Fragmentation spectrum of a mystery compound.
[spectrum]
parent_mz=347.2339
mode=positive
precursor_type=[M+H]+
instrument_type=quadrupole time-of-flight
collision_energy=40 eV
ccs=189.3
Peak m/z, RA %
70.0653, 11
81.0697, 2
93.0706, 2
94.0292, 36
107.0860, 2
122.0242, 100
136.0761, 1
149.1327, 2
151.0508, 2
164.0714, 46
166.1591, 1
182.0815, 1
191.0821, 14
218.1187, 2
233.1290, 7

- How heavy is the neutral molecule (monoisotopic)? 346.2256
- Proposed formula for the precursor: C20H31N2O3+
- Label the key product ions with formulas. 233.1290 C13H17N2O2+; 191.0821 C10H11N2O2+; 164.0714 C9H10NO2+; 122.0242 C6H4NO2+; 94.0292 C5H4NO+; 70.0653 C4H8N+
- formula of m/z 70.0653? C4H8N+
- Proposed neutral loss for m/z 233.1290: C7H14O
- What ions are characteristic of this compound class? 70.0653 = pyrrolinium (proline/pyrrolidine immonium)
- Which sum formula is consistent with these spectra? C20H30N2O3
- How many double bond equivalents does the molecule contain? 7
- Detected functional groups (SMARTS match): amide, alcohol, pyridine, pyrrolidine
- SMILES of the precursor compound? CC(C)Oc1ccc(C(=O)N2CCCC2C2CCCCC2(C)O)nc1
- Name: 1-methyl-2-{1-[5-(propan-2-yloxy)pyridine-2-carbonyl]pyrrolidin-2-yl}cyclohexan-1-ol
